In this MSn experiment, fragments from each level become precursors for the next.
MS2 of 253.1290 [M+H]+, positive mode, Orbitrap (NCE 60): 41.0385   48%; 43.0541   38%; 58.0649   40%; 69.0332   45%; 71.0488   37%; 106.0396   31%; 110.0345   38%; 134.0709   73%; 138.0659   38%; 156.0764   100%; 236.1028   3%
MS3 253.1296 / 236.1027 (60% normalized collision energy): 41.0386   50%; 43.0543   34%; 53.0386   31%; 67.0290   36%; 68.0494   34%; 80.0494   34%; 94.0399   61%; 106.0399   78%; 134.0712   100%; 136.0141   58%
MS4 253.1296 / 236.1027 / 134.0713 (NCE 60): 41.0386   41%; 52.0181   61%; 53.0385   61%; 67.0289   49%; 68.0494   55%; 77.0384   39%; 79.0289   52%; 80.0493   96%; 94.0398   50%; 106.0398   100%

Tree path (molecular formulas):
C11H17N4O3+, minus H3N gives C11H14N3O3+, minus C4H6O3 gives C7H8N3+
Q: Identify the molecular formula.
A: C11H16N4O3
Q: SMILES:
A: NC(=O)c1nn(CC)cc1NC(=O)C1CCOC1
